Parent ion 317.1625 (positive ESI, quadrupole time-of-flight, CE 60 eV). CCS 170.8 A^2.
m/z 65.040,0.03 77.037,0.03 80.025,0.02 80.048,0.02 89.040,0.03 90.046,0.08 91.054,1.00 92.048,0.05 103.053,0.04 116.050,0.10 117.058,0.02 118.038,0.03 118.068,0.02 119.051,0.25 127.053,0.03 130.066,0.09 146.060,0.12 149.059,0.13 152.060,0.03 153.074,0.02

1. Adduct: [M+H]+
2. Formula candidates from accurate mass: C14H25N2O4P (+0.1 ppm), C11H26F2N4S2 (-4.7 ppm), C16H20N4O3 (+5.3 ppm), C13H24ClF3N2O (+7.3 ppm), C10H21N8O2P (+8.6 ppm); 35 CHNOPSFCl formulas within 10 ppm
3. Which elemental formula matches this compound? C16H20N4O3
4. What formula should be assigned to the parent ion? C16H21N4O3+
5. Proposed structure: COCc1ccccc1C(=O)N1CC(OC)C(c2c[nH]nn2)C1
6. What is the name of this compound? 4-[(3S,4S)-4-methoxy-1-[2-(methoxymethyl)benzoyl]pyrrolidin-3-yl]-1H-1,2,3-triazole
